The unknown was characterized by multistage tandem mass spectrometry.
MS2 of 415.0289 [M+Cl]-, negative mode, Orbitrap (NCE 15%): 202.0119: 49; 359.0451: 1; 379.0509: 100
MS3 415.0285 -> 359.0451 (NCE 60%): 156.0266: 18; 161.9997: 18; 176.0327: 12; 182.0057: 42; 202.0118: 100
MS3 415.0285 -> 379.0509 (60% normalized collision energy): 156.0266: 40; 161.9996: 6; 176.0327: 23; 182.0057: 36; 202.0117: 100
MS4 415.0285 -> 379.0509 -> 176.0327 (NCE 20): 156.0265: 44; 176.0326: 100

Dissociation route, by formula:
C15H10ClF6N2O3- -(ClFH2)-> C15H8F5N2O3-
C15H10ClF6N2O3- -(ClH)-> C15H9F6N2O3- -(C8H4F3NO2)-> C7H5F3NO-
- Neutral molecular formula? C15H10F6N2O3
- Which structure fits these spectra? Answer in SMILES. O=C(Nc1cc(C(F)(F)F)ccc1O)Nc1cc(C(F)(F)F)ccc1O
